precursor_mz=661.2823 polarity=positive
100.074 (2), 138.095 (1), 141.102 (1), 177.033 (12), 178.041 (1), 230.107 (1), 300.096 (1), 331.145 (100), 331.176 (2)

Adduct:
[2M+H]+
Anyone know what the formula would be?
C18H19FN2O3
double_bond_equivalents:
10
Detected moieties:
amide, lactam, benzene ring, piperidine, furan, aryl fluoride
Tentative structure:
Cc1ccc(F)c2oc(C(=O)N3CCCC4C(=O)N(C)CC43)cc12
Which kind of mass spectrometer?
Bruker timsTOF Pro 2
CE:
20/40/60 eV combined
Collision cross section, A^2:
255.9
